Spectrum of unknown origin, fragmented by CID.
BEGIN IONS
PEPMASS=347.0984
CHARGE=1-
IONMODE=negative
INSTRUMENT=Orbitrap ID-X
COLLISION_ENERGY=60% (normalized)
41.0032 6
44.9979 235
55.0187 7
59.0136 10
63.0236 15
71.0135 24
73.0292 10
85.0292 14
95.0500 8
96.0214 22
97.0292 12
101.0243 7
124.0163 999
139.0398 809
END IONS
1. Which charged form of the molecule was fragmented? [M+HCOO]-
2. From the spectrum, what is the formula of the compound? C13H18O8
3. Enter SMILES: COc1cc(O)cc(OC2OC(CO)C(O)C(O)C2O)c1
4. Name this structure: 3-methoxy-5-hydroxyphenol-1-O-beta-d-glucopyranoside
